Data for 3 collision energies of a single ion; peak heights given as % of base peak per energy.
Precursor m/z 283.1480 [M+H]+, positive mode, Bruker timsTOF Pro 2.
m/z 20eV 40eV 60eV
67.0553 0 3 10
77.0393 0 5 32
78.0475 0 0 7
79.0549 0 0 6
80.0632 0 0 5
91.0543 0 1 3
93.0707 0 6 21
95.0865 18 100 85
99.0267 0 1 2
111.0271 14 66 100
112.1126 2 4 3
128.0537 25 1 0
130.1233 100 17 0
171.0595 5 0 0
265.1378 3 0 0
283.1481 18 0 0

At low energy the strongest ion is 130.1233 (C7H16NO+), but at high energy 111.0271 (C6H7S+) outgrows it.
1. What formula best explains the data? C14H22N2O2S
2. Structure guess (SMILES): O=C(NCCc1cccs1)NC1CCCCC1CO
3. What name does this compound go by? 1-[2-(hydroxymethyl)cyclohexyl]-3-[2-(thiophen-2-yl)ethyl]urea
